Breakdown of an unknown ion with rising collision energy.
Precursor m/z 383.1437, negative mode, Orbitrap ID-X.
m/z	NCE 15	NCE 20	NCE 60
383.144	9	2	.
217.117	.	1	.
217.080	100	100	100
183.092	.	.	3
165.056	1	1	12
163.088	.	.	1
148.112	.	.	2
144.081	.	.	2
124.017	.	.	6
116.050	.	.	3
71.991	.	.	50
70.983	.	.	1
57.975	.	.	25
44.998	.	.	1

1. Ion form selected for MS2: [M-H]-
2. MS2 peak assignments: 217.080 C12H13N2S-; 165.056 C9H9O3-
3. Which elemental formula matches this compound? C21H24N2O3S
4. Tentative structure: CC(C)c1ccc(-c2csc(NC(=O)C3C4CCC(C4)C3C(=O)O)n2)cc1
